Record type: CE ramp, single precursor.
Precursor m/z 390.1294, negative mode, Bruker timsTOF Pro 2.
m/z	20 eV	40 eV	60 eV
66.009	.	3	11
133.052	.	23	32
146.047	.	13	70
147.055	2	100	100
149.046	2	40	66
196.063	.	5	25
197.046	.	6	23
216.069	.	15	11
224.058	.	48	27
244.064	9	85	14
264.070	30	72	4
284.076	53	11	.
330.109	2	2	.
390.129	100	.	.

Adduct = [M-H]-
Formula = C17H16F3N7O
Smiles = FC(F)(F)C1(c2nc(-c3nnc(C4CC4)[nH]3)no2)CCN(c2ccccn2)C1
